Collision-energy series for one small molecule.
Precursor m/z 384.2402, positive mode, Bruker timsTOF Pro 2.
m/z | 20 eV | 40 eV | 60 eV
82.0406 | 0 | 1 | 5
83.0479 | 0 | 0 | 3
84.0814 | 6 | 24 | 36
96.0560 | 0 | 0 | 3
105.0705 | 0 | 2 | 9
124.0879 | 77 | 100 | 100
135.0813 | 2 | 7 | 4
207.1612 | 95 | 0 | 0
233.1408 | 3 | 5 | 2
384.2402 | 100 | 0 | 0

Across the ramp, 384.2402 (C21H30N5O2+) is the base peak at the low end and 124.0879 (C6H10N3+) at the high end.
adduct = [M+H]+
fragments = 207.1612 C11H19N4+; 124.0879 C6H10N3+; 84.0814 C5H10N+
formula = C21H29N5O2
smiles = COc1cc(C)ccc1CNC(=O)N1CCCCC1c1nnc2n1CCCC2
